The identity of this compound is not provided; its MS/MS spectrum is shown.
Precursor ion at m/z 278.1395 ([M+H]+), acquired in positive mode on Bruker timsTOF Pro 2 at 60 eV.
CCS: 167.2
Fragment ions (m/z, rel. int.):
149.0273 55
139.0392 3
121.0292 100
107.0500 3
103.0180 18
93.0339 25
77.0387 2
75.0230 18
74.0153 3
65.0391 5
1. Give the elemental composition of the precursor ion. C15H20NO4+
2. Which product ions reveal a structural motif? 77.0387 = phenyl
3. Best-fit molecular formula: C15H19NO4
4. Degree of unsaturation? 7
5. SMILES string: CC1CN(C(=O)c2ccc(C(=O)O)cc2)CC(C)(C)O1
6. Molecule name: 4-(2,2,6-trimethylmorpholine-4-carbonyl)benzoic acid
